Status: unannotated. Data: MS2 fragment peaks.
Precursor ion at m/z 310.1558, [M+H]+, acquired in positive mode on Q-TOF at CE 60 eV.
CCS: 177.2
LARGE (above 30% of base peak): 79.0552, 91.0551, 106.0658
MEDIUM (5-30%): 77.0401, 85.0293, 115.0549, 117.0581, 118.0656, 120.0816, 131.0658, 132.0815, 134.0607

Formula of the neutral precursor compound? C18H19N3O2. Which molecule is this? N-{3-[(1H-1,3-benzodiazol-1-yl)methyl]phenyl}-3-methoxypropanamide. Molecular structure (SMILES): c1ccc(NC(=O)CCOC)cc1Cn1cnc2ccccc21.
